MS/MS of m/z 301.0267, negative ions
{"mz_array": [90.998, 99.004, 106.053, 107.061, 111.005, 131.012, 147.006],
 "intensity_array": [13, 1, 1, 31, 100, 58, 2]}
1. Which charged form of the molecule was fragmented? [M-H]-
2. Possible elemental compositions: C11H12Cl2N4O2 (+0.8 ppm), C12H9F3N2O2S (+1.0 ppm), C14H13ClF2OS (-1.3 ppm), C9H8ClF5N4 (-5.9 ppm), C10H13ClF2O6 (-9.6 ppm); 72 CHNOPSFCl formulas within 10 ppm
3. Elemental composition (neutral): C12H9F3N2O2S
4. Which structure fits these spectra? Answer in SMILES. c1(F)c(F)cc(S(=O)(=O)Nc2cnccc2C)cc1F
5. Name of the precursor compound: 3,4,5-trifluoro-N-(4-methylpyridin-3-yl)benzene-1-sulfonamide
6. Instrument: Bruker timsTOF Pro 2
7. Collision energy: 60 eV
8. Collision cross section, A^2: 155.9
